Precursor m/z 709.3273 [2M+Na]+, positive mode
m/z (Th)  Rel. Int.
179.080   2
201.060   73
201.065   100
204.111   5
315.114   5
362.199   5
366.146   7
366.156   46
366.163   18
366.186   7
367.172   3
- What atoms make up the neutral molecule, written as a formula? C19H22FN3O2
- Major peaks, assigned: 204.111 C9H15N3NaO+
- Structure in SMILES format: Cc1nc(C(C)C)[nH]c(=O)c1C(=O)N1CCC(c2ccc(F)cc2)C1
- Instrument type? Bruker timsTOF Pro 2
- Collision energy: 60 eV
- CCS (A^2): 280.0
